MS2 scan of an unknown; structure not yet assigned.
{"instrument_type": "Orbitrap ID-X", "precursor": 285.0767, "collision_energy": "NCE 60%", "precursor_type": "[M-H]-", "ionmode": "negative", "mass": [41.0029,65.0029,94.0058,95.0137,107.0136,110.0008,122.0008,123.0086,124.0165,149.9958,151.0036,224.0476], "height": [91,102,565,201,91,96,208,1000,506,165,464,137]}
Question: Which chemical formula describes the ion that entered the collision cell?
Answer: C16H13O5-
Question: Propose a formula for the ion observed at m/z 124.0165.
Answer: C6H4O3-
Question: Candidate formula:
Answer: C16H14O5
Question: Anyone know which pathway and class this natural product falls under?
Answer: Shikimates and Phenylpropanoids / Flavonoids / Dihydroflavonols
Question: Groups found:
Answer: ketone, phenol, alcohol, methoxy, benzene ring
Question: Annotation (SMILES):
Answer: COc1cc2c(cc1O)OC(c1ccccc1)C(O)C2=O
Question: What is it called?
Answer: 7-Hydroxy-6-methoxydihydroflavonol
